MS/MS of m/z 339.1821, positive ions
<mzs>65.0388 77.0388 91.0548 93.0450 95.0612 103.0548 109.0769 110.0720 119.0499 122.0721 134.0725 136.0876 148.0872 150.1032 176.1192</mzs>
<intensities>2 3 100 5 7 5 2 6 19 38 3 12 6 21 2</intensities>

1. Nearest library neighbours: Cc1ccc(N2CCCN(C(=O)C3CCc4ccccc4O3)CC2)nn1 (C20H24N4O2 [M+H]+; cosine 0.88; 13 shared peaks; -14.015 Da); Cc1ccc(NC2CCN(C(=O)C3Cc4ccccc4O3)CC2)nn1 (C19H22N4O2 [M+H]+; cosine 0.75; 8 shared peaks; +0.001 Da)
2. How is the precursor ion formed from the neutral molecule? [M+H]+
3. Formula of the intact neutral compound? C19H22N4O2
4. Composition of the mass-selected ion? C19H23N4O2+
5. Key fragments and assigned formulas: 150.1032 C8H12N3+; 122.0721 C6H8N3+; 91.0548 C7H7+
6. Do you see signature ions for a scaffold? 91.0548 = benzyl/tropylium, 77.0388 = phenyl
7. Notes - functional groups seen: amide; benzene ring
8. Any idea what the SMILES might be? Cc1ccc(N2CCCN(C(=O)C3Cc4ccccc4O3)CC2)nn1
9. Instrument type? Bruker timsTOF Pro 2
10. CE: 60 eV
11. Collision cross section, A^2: 167.5
